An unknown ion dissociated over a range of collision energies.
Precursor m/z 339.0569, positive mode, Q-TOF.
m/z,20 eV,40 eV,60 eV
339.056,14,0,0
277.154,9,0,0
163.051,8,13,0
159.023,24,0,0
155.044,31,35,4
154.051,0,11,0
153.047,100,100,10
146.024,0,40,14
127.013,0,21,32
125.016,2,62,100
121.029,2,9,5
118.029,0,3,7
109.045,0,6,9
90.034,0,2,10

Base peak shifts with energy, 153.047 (C9H10Cl+) first, then 125.016 (C7H6Cl+) at the top of the ramp.
- State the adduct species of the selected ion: [M+H]+
- Peak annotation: 153.047 C9H10Cl+; 125.016 C7H6Cl+
- Formula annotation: C15H15ClN2O3S
- Annotation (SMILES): CC(C)(C(=O)NCc1nc(C(=O)O)cs1)c1ccc(Cl)cc1
- What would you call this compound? 2-{[2-(4-chlorophenyl)-2-methylpropanamido]methyl}-1,3-thiazole-4-carboxylic acid
